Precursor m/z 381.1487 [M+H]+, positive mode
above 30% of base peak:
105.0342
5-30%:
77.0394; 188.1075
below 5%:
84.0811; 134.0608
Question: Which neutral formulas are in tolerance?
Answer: C15H26Cl2F4N2 (+1.3 ppm), C18H24N2O5S (+2.2 ppm), C11H27ClFN4O5P (+5.9 ppm), C22H24N2S2 (+8.8 ppm); 117 CHNOPSFCl formulas within 10 ppm
Question: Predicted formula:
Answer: C18H24N2O5S
Question: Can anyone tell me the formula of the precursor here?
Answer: C18H25N2O5S+
Question: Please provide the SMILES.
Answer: O=C(O)C1CCCN(S(=O)(=O)C2CCCN(C(=O)c3ccccc3)C2)C1
Question: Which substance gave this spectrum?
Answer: 1-[(1-benzoylpiperidin-3-yl)sulfonyl]piperidine-3-carboxylic acid
Question: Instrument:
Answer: Bruker timsTOF Pro 2
Question: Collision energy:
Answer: 40 eV
Question: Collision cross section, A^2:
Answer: 182.8
